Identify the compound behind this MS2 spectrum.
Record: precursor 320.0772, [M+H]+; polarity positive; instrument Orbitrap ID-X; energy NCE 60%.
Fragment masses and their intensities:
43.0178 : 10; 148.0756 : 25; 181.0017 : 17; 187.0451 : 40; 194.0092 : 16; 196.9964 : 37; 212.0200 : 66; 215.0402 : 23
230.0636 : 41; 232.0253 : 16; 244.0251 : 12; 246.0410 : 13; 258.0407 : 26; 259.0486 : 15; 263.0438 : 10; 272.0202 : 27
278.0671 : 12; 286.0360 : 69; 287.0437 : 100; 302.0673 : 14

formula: C16H17NO2S2
smiles: COc1ccc(-n2c(C)cc(SC)c(C(C)=O)c2=S)cc1
